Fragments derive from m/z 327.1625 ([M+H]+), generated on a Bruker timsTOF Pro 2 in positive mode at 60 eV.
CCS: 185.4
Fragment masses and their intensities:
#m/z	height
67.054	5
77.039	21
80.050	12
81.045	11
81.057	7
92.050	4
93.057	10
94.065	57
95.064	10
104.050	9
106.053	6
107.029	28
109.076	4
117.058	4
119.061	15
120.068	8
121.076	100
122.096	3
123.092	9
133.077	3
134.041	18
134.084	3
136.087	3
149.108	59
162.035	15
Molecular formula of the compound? C18H19FN4O
Structural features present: amide, benzene ring, indole, pyrazole, aryl fluoride
Structural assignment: CCn1ncc2c1CCCC2NC(=O)c1cc2cc(F)ccc2[nH]1
Which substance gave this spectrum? N-(1-ethyl-4,5,6,7-tetrahydro-1H-indazol-4-yl)-5-fluoro-1H-indole-2-carboxamide
